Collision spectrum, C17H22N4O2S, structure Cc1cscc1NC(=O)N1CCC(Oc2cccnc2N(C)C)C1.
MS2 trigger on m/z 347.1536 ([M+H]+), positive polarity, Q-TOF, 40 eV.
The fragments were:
Mz 139.087; rel 100; ion C7H11N2O+
Mz 219.101; rel 42; ion C11H13N3O2+
Mz 140.017; rel 32; ion C6H6NOS+
Mz 234.124; rel 31; ion C12H16N3O2+
Mz 124.063; rel 18; ion C6H8N2O+
Mz 70.065; rel 10; ion C4H8N+
Mz 149.071; rel 7; ion C8H9N2O+
Mz 137.071; rel 7; ion C7H9N2O+
Mz 96.045; rel 7; ion C5H6NO+
Mz 208.144; rel 6; ion C11H18N3O+
Mz 148.064; rel 5; ion C8H8N2O+
Mz 163.087; rel 3; ion C9H11N2O+
Mz 122.048; rel 2; ion C6H6N2O+
Mz 164.094; rel 2; ion C9H12N2O+
Ion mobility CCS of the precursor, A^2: 176.1
